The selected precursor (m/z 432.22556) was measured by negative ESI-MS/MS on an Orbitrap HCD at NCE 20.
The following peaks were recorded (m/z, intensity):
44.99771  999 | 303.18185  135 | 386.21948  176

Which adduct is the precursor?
[M+HCOO]-
Anyone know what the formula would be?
C20H29N5O3
Annotated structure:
Cn1cncc1C1C(C(=O)N2CCCC(CC(N)=O)C2)CCC(=O)N1C1CC1
